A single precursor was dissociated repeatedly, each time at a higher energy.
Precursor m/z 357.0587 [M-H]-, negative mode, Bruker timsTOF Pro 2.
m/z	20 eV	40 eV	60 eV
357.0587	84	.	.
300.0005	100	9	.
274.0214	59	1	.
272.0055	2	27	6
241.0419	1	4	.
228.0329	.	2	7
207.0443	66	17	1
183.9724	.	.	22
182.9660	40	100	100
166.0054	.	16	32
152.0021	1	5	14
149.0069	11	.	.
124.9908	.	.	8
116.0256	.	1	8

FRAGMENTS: 300.0005 C14H7ClN3OS-, 274.0214 C13H9ClN3S-, 272.0055 C13H7ClN3S-, 152.0021 C6H3ClN3-, 149.0069 C8H5OS-
FORMULA: C17H15ClN4OS
SMILES: O=C(NC1CC1)C(Sc1nc2ncc(Cl)cc2[nH]1)c1ccccc1
